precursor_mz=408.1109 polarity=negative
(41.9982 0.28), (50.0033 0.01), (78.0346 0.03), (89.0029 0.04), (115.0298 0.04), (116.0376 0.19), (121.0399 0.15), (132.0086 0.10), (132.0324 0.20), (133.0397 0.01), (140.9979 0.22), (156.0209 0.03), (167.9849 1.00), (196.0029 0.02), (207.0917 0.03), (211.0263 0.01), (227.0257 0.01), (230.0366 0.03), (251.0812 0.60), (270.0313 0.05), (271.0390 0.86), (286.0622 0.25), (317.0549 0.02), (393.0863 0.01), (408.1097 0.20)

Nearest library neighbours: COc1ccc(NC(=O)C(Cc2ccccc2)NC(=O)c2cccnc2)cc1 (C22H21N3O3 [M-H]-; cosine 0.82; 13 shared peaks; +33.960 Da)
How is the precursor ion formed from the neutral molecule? [M-H]-
What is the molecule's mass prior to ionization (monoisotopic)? 409.1193
Formula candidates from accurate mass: C14H23F4NO6S (-0.1 ppm), C16H20F4N3O3P (+0.8 ppm), C14H17FN9O3P (+1.4 ppm), C13H30ClFN3O2PS2 (-1.9 ppm), C22H20ClN3O3 (-2.8 ppm); 89 CHNOPSFCl formulas within 5 ppm
Neutral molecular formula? C22H20ClN3O3
Assign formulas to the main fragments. 251.0812 C15H11N2O2-; 167.9849 C7H3ClNO2-; 132.0086 C7H2NO2-; 121.0399 C6H5N2O-; 116.0376 C7H4N2-; 115.0298 C7H3N2-; 89.0029 C6HO-; 41.9982 CNO-
If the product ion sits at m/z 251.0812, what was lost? C7H8ClNO
Structural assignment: COc1ccc(NC(=O)C(Cc2ccccc2)NC(=O)c2cccnc2)cc1Cl
MS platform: Orbitrap ID-X, MSn scans merged into one pseudo-MS2
CE: stepped or merged NCE 20/30/40/60
